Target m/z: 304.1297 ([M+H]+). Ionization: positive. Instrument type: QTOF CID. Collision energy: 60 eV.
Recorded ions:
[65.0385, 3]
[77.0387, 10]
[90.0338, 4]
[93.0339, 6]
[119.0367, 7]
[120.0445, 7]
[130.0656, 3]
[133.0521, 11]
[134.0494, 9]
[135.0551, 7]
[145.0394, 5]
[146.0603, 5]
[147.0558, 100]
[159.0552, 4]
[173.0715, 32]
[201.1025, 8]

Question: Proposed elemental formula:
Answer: C15H17N3O4
Question: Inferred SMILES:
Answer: O=C(N)COC(=O)C1CCN(c2nc3ccccc3o2)CC1
Question: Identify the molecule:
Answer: carbamoylmethyl 1-(1,3-benzoxazol-2-yl)piperidine-4-carboxylate
